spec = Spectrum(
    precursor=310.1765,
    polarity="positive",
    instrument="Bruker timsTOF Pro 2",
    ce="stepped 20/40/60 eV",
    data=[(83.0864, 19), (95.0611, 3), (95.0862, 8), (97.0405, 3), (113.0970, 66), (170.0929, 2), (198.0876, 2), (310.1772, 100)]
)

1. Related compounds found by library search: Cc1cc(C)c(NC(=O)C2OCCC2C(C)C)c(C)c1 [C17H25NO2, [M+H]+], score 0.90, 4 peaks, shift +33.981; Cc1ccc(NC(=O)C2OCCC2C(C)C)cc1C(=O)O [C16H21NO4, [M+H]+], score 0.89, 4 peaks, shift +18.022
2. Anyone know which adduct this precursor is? [M+H]+
3. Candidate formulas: C15H23N3O4 (+1.2 ppm), C13H20FN7O (-6.8 ppm), C15H24ClN5 (-9.1 ppm), C12H27N3O4S (-9.7 ppm); 21 CHNOPSFCl formulas within 10 ppm
4. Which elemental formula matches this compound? C15H23N3O4
5. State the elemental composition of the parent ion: C15H24N3O4+
6. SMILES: Cc1noc(COC2CN(C(=O)C3OCCC3C(C)C)C2)n1
